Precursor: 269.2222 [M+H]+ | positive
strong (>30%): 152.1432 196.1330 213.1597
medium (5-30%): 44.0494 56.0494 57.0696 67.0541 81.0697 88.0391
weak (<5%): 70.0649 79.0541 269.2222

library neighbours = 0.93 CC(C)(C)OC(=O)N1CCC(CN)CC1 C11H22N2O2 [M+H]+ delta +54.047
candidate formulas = C15H28N2O2 (-0.6 ppm)
formula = C15H28N2O2
fragments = 213.1597 C11H21N2O2+; 196.1330 C11H18NO2+; 152.1432 C10H18N+; 67.0541 C5H7+; 44.0494 C2H6N+
rdbe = 3
groups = primary amine, carbamate, piperidine
smiles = C1CCCC2(CCN(C(=O)OC(C)(C)C)CC2)C1N
instrument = Orbitrap ID-X, MSn scans merged into one pseudo-MS2
collision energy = stepped or merged NCE 15/20/30/40/60
